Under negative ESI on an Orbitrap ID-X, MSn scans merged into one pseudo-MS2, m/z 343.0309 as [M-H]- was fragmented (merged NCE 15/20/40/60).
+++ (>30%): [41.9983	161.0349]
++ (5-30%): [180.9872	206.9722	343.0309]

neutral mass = 344.0386
formula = C17H13ClN2O2S
fragments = 161.0349 C8H5N2O2-, 41.9983 CNO-
smiles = c1(Cl)c(C(=O)Nc2ccc(C(N)=O)cc2)sc2cc(C)ccc12
name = N-(4-carbamoylphenyl)-3-chloro-6-methyl-1-benzothiophene-2-carboxamide
